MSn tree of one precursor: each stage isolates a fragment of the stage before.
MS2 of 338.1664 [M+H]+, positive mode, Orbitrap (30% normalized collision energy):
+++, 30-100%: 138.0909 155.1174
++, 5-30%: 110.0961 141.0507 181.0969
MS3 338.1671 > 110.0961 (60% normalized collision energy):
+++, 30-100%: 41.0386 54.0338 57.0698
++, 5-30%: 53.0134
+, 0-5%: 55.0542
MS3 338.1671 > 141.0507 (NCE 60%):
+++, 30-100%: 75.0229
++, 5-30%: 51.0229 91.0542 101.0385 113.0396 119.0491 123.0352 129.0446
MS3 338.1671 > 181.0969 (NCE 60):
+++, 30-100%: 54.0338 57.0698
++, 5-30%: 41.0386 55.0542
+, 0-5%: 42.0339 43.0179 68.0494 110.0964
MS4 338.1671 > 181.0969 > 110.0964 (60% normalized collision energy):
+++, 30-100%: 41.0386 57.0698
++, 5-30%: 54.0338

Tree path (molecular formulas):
C17H22F2N3O2+ -(C10H10F2N2O2)-> C7H12N+
C17H22F2N3O2+ -(C9H15N3O2)-> C8H7F2+
C17H22F2N3O2+ -(C8H9F2N)-> C9H13N2O2+ -(C2HNO2)-> C7H12N+
Formula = C17H21F2N3O2
Smiles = CC(NC(=O)NCc1nc(C(C)(C)C)co1)c1cccc(F)c1F
